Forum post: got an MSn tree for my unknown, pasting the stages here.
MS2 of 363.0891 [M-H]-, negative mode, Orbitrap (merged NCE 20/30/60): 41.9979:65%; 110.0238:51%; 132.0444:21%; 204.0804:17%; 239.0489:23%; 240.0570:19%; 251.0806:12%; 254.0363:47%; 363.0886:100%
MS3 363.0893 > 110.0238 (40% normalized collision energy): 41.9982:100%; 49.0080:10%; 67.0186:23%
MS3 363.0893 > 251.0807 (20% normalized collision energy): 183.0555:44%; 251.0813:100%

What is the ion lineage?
C21H16ClN2O2- -(C16H12ClN)-> C5H4NO2-
C21H16ClN2O2- -(C6H5Cl)-> C15H11N2O2-
Question: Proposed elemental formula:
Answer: C21H17ClN2O2
Question: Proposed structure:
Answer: O=C(NCC(c1ccccc1Cl)c1c[nH]c2ccccc12)c1ccco1
